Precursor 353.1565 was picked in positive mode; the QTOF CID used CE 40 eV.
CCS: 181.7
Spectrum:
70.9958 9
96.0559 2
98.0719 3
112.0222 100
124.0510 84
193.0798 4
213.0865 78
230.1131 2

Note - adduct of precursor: [M+H]+. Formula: C15H21FN6OS. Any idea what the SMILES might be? Cc1nc(CN2CC(F)CC2CNC(=O)Nc2ccnn2C)cs1.
